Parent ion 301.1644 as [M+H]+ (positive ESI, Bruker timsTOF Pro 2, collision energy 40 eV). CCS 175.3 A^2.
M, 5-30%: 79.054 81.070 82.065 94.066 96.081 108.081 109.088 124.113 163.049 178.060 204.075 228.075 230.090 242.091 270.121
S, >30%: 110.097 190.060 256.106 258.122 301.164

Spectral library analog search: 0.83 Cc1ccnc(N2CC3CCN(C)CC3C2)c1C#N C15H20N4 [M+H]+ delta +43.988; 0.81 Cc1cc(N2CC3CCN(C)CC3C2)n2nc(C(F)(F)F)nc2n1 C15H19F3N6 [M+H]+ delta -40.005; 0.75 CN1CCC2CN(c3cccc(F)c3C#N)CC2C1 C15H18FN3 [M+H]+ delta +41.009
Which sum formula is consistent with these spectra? C14H19F3N4
MS2 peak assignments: 258.122 C12H15F3N3+, 190.060 C7H7F3N3+, 110.097 C7H12N+
Chemical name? rac-2-[(3aR,7aR)-5-methyl-octahydro-1H-pyrrolo[3,4-c]pyridin-2-yl]-4-methyl-6-(trifluoromethyl)pyrimidine
Structure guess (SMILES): Cc1cc(C(F)(F)F)nc(N2CC3CCN(C)CC3C2)n1
